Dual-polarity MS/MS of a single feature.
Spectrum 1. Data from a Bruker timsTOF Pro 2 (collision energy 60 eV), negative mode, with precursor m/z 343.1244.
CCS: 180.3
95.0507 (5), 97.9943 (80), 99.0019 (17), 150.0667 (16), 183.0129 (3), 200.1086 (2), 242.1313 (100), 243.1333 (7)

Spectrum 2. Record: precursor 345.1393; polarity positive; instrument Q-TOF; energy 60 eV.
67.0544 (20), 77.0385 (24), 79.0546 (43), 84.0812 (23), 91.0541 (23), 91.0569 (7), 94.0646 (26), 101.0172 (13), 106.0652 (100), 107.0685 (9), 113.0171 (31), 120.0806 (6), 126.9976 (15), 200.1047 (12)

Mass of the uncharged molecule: 344.1317 from 343.1244 as [M-H]-; 344.1320 from 345.1393 as [M+H]+.
Question: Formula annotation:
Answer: C17H20N4O2S
Question: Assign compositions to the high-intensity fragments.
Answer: from the [M+H]+ precursor, 113.0171 C4H5N2S+; 106.0652 C7H8N+; 94.0646 C6H8N+; 79.0546 C6H7+; 77.0385 C6H5+
Question: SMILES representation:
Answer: NC(=O)C(c1ccccc1)N1CCCC(C(=O)Nc2nccs2)C1
